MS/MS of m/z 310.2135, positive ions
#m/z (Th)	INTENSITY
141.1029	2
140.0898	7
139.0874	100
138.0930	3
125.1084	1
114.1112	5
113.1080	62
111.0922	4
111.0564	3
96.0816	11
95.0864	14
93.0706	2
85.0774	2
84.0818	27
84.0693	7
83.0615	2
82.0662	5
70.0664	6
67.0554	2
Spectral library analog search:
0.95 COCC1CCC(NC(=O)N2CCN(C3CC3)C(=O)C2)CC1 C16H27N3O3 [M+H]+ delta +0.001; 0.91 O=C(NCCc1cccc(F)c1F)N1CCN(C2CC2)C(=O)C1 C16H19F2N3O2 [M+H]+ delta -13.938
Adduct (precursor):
[M+H]+
Formulas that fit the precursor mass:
C16H27N3O3 (+3.2 ppm), C9H24FN9O2 (+8.2 ppm), C11H25F2N7O (-8.5 ppm); 15 CHNOPSFCl formulas within 10 ppm
Formula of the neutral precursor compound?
C16H27N3O3
SMILES:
C1CN(C(=O)NCC2CCC(OC)CC2)CC(=O)N1C1CC1
Best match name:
4-cyclopropyl-N-[(4-methoxycyclohexyl)methyl]-3-oxopiperazine-1-carboxamide
MS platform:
Bruker timsTOF Pro 2
Collision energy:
40 eV
Collision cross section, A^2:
167.4
